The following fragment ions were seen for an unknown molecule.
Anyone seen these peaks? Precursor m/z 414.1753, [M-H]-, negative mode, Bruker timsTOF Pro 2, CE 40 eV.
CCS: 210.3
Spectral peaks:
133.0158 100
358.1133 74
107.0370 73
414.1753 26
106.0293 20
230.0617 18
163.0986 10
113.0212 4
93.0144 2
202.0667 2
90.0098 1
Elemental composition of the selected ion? C21H22F2N5O2-
Annotate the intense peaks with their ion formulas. 358.1133 C17H14F2N5O2-; 163.0986 C8H11N4-; 133.0158 C5HN4O-; 113.0212 C6H3F2-; 106.0293 C6H4NO-
What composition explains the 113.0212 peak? C6H3F2-
So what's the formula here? C21H23F2N5O2
Present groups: amide; nitrile; benzene ring; piperidine; pyrazole; aryl fluoride
Name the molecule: N-(1-tert-butyl-4-cyano-1H-pyrazol-3-yl)-1-(2,4-difluorobenzoyl)piperidine-4-carboxamide
Structure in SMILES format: CC(C)(C)n1cc(C#N)c(NC(=O)C2CCN(C(=O)c3ccc(F)cc3F)CC2)n1
